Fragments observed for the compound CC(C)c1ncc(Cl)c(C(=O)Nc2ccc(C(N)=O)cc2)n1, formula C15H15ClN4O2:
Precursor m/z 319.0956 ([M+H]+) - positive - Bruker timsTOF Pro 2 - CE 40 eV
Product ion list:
85.9799 16
92.0504 4
103.0183 8
112.9907 100
119.0611 10
120.0452 10
121.0770 2
142.0295 3
146.0241 10
147.0922 3
155.0378 57
157.0528 6
163.0510 5
179.1189 10
258.0802 4
301.0864 34
CCS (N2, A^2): 179.1
